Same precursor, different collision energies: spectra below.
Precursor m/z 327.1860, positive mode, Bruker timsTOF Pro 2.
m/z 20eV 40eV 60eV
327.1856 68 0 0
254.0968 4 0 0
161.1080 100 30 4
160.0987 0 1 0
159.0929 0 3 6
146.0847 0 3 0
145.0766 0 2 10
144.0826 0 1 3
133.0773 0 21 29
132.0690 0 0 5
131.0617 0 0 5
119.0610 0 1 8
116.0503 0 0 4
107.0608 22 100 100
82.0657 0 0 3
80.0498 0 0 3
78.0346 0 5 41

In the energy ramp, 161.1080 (C10H13N2+) starts as the base peak and 107.0608 (C6H7N2+) ends as it.
{"adduct": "[M+H]+", "fragments": "161.1080 C10H13N2+; 133.0773 C8H9N2+; 107.0608 C6H7N2+; 78.0346 C5H4N+", "formula": "C15H26N4O2S", "smiles": "c1cccc(N2CCC(N(C)S(=O)(=O)N(C)C(C)C)CC2)n1"}
